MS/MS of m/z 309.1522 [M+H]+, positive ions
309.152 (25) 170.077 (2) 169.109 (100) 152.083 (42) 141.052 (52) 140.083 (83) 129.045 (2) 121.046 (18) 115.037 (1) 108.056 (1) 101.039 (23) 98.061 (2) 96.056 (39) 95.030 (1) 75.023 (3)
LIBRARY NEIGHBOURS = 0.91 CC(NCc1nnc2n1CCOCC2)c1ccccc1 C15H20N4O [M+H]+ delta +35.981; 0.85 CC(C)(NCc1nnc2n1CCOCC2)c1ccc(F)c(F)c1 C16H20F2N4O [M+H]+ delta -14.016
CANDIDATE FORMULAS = C15H18F2N4O (+0.2 ppm), C10H24N6OS2 (-1.2 ppm), C9H20F4N4O3 (-7.2 ppm); 31 CHNOPSFCl formulas within 10 ppm
FORMULA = C15H18F2N4O
FRAGMENTS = 169.109 C7H13N4O+, 152.083 C7H10N3O+, 141.052 C8H7F2+, 140.083 C6H10N3O+
SMILES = CC(NCc1nnc2n1CCOCC2)c1ccc(F)cc1F
INSTRUMENT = Bruker timsTOF Pro 2
COLLISION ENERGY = stepped 20/40/60 eV
CCS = 164.4
